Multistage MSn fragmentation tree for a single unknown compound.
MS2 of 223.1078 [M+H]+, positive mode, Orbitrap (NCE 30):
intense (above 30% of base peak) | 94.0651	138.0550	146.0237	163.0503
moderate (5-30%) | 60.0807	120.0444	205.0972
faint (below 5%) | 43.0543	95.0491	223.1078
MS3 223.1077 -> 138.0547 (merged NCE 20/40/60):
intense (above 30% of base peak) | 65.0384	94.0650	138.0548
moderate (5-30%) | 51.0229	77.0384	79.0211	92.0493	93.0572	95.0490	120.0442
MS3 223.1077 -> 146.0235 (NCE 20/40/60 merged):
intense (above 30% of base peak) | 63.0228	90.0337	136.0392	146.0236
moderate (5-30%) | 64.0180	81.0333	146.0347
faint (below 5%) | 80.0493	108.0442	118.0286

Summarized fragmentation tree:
C11H15N2O3+ -(C4H7NO)-> C7H8NO2+
C11H15N2O3+ -(C3H11NO)-> C8H4NO2+
1. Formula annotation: C11H14N2O3
2. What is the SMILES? CC(C)NC(=O)Nc1cccc(C(=O)O)c1
3. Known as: 3-{[(propan-2-yl)carbamoyl]amino}benzoic acid
